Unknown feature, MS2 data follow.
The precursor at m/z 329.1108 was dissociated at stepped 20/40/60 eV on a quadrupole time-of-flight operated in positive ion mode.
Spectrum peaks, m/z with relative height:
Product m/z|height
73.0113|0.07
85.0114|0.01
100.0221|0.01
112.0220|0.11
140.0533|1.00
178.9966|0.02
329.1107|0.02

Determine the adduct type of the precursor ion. [M+H]+. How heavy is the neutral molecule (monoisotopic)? 328.1028. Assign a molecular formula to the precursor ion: C13H21N4O2S2+. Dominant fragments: 140.0533 C7H10NS+, 112.0220 C5H6NS+. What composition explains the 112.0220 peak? C5H6NS+. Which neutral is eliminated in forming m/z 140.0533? C6H11N3O2S. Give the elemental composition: C13H20N4O2S2. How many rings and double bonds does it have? 6. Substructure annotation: sulfonamide; pyrazole; thiazole. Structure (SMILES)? CCC(NS(=O)(=O)c1cnn(C(C)C)c1)c1ncc(C)s1. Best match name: N-[1-(5-methyl-1,3-thiazol-2-yl)propyl]-1-(propan-2-yl)-1H-pyrazole-4-sulfonamide.
